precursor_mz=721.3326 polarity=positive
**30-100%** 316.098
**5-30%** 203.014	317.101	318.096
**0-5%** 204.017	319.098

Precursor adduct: [2M+Na]+
Which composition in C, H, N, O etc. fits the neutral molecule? C19H27NO3S
Annotate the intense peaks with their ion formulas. 316.098 C15H19NNaO3S+, 203.014 C9H8NaO2S+
2D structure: CC(C)CC(NC(=O)C1Cc2ccccc2S1)C(=O)OC(C)(C)C
Compound: tert-butyl (2R)-2-[(2,3-dihydro-1-benzothiophen-2-yl)formamido]-4-methylpentanoate
Instrument: Bruker timsTOF Pro 2
CE: 60 eV
Collision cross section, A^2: 273.6
